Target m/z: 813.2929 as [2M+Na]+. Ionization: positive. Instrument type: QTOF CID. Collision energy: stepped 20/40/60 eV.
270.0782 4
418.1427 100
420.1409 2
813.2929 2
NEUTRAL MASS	395.1515
FORMULA	C18H25N3O5S
RDBE	8
